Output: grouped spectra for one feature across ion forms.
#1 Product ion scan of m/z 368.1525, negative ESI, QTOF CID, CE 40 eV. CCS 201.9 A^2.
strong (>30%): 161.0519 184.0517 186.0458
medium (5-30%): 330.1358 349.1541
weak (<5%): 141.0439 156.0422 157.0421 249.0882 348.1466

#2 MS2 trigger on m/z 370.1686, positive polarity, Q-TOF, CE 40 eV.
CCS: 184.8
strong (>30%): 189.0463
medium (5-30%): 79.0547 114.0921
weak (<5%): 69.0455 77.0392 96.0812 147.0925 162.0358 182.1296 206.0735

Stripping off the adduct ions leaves 369.1598 from 368.1525 as [M-H]-, 369.1613 from 370.1686 as [M+H]+.
1. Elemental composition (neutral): C19H20FN5O2
2. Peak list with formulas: from the [M+H]+ precursor, 206.0735 C10H9FN3O+, 189.0463 C10H6FN2O+, 114.0921 C6H12NO+, 96.0812 C6H10N+, 79.0547 C6H7+
3. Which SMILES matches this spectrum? O=C(NC1CC(Cn2cccn2)CC1O)c1c[nH]nc1-c1ccccc1F
